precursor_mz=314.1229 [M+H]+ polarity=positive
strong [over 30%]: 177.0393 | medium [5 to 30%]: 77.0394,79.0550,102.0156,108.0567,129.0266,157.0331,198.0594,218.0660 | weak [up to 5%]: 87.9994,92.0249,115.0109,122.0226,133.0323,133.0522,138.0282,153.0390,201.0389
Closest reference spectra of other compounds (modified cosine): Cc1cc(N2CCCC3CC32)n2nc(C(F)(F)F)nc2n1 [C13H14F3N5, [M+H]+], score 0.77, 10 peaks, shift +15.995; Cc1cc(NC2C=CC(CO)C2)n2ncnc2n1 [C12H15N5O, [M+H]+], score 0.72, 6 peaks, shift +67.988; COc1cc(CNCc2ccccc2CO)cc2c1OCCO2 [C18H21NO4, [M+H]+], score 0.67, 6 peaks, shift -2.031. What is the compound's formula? C13H14F3N5O. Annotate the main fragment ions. 218.0660 C7H7F3N5+. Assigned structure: FC(F)(F)c1nc2nc(C)cc(NC3C=CC(CO)C3)n2n1. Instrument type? Bruker timsTOF Pro 2. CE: 60 eV. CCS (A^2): 169.1.
